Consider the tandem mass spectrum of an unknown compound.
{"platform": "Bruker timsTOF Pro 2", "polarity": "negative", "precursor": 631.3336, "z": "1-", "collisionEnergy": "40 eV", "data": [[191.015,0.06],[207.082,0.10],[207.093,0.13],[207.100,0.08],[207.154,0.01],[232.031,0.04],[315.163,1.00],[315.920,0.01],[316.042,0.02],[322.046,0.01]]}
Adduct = [2M-H]-
Formula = C17H21FN4O
Smiles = CCc1cc(CNC(=O)C2CCN(c3ccccc3F)C2)[nH]n1
